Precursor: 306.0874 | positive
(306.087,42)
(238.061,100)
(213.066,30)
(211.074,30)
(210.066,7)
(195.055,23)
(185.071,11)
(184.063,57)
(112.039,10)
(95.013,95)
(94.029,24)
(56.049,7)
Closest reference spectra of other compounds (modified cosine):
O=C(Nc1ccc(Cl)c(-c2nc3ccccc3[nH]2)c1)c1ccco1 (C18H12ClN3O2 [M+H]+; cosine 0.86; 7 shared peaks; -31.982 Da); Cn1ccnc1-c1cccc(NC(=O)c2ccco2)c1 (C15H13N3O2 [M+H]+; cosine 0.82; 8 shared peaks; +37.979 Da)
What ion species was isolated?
[M+H]+
Mass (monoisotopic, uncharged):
305.0800
Q: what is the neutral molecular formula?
C17H11N3O3
Annotate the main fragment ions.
238.061 C13H8N3O2+, 211.074 C12H9N3O+, 195.055 C12H7N2O+, 95.013 C5H3O2+, 94.029 C5H4NO+
Predicted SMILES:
O=C(Nc1cccc(-c2nc3ncccc3o2)c1)c1ccco1
MS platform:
Orbitrap ID-X
Energy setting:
NCE 60%
